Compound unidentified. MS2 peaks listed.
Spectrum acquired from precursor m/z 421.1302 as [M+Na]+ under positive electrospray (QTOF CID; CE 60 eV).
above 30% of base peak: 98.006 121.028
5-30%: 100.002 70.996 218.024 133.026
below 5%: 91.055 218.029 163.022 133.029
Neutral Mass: 398.1413
Formula: C20H22N4O3S
Groups: amide, benzene ring, thiazole
Smiles: Cc1nc(C2(NC(=O)c3ccc(OCc4cscn4)cc3)CCCCC2)no1
